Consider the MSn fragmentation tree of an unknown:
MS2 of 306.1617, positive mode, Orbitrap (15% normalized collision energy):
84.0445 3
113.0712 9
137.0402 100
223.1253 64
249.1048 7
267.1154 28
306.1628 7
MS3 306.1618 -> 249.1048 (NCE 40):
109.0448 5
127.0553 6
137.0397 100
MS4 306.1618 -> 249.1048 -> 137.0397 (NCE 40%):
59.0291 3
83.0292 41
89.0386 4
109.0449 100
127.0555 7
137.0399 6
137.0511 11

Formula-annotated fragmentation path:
C16H21FN3O2+ -(C3H7N)-> C13H14FN2O2+ -(C5H8N2O)-> C8H6FO+
Which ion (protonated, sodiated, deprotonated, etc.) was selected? [M+H]+. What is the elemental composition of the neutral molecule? C16H20FN3O2. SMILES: Cc1ccc(C(=O)N2CCN(C(=O)NC3CC3)CC2)cc1F.
